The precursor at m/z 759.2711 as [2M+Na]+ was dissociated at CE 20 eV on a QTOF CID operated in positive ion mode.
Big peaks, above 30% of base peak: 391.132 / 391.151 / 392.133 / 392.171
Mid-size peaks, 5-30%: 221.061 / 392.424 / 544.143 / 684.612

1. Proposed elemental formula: C17H24N2O5S
2. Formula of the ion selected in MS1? C34H48N4NaO10S2+
3. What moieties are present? carboxylic acid; amide; sulfonamide; benzene ring
4. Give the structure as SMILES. CN(C)C(=O)c1cccc(S(=O)(=O)NCC2CCC(C(=O)O)CC2)c1
